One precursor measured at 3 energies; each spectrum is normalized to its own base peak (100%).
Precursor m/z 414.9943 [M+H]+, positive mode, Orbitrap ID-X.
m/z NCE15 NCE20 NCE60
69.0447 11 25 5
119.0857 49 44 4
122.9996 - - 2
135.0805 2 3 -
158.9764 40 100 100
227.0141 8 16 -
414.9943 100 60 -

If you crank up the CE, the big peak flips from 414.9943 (C18H15Cl4N2O+) to 158.9764 (C7H5Cl2+).
Question: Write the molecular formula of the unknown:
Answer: C18H14Cl4N2O
Question: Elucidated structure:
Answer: c1cncn1CC(OCc1c(Cl)cccc1Cl)c1ccc(Cl)cc1Cl
Question: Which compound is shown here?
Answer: Isoconazole
